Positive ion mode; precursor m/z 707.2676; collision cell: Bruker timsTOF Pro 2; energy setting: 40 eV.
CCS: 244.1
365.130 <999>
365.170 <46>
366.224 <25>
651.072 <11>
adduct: [2M+Na]+
formula: C19H22N2O2S
